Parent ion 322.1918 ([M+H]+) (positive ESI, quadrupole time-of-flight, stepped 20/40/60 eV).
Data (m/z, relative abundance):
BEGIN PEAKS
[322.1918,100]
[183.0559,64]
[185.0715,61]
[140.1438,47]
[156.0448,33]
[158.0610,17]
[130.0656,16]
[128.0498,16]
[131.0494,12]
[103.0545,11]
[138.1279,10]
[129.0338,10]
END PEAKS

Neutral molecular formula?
C20H23N3O
Name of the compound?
2-[2-(pyrimidin-5-yl)benzoyl]-2-azaspiro[4.5]decane
Candidate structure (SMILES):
O=C(c1ccccc1-c1cncnc1)N1CCC2(CCCCC2)C1
